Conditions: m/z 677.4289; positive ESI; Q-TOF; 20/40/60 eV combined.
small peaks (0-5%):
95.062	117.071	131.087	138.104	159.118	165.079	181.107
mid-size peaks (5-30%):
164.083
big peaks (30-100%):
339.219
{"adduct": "[2M+H]+", "formula": "C20H26N4O", "fragments": "339.219 C20H27N4O+, 164.083 C8H10N3O+, 159.118 C12H15+", "smiles": "c1cccc2c1CCC(CNC(=O)Nc1cn(C)nc1C1CC1)CC2"}
